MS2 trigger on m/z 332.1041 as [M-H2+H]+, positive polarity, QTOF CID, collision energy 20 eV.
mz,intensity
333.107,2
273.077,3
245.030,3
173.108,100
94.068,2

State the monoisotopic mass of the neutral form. 333.1123. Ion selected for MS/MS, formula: C14H17F3N3OS+. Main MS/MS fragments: 173.108 C11H13N2+. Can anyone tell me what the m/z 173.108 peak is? C11H13N2+. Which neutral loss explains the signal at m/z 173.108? C3H4F3NOS. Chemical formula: C14H18F3N3OS. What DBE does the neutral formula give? 6. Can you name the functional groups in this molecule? amide, thioether, pyridine, piperidine, trifluoromethyl. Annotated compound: N-[1-(6-methylpyridin-2-yl)piperidin-4-yl]-2-[(trifluoromethyl)sulfanyl]acetamide. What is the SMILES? FC(F)(F)SCC(=O)NC1CCN(c2cccc(C)n2)CC1.
